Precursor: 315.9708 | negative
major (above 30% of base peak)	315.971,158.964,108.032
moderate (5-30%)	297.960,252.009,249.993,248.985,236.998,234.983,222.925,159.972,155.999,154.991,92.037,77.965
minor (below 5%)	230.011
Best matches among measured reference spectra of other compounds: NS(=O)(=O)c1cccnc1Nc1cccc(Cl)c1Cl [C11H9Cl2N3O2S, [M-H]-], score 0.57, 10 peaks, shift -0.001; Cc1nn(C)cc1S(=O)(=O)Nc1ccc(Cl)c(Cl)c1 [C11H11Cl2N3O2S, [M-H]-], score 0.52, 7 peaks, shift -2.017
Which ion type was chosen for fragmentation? [M-H]-
What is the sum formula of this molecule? C11H9Cl2N3O2S
What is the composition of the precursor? C11H8Cl2N3O2S-
Losses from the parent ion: H2O (water) to 297.960
Which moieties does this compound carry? aniline nitrogen, sulfonamide, benzene ring, pyridine, aryl chloride
Molecular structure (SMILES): c1cc(Nc2ccncc2S(N)(=O)=O)cc(Cl)c1Cl
Instrument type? Orbitrap ID-X
Which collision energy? NCE 45%
